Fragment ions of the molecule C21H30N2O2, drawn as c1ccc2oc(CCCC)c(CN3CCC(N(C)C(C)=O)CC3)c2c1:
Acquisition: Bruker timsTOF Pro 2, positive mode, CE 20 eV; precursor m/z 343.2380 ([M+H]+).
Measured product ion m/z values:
145.0653 444
157.1341 266
187.1125 999
343.2389 250
